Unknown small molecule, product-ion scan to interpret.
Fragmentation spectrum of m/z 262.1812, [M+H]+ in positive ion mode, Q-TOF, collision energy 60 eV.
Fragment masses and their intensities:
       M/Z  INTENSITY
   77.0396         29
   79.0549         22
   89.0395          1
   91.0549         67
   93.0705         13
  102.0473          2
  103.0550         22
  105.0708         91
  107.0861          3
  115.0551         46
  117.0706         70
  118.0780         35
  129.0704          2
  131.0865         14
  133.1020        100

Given [M+H]+, one obtains M = 262.1812 - 1.0073 = 261.1739 Da.
7 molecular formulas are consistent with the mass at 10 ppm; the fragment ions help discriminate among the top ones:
C9H23N7S +1.4 ppm, 7%
C16H23NO2 +4.0 ppm, 100%
C11H21F2N5 -9.9 ppm, 14%
C9H20FN7O +9.9 ppm, 37%
The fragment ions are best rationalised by C16H23NO2 (delta +4.0 ppm, RDBE 6).
Assign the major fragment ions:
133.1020 C10H13+, loss of C6H11NO2
117.0706 C9H9+, loss of C7H15NO2
115.0551 C9H7+, loss of C7H17NO2
105.0708 C8H9+, loss of C8H15NO2
91.0549 C7H7+, loss of C9H17NO2; benzyl/tropylium
Fragment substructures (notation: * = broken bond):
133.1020 *Cc1c(C)cc(C)cc1C
117.0706 *c1c(C)cc(C)cc1C
Final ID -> Cc1cc(C)c(CN2CCCC(C(=O)O)C2)c(C)c1 | C16H23NO2
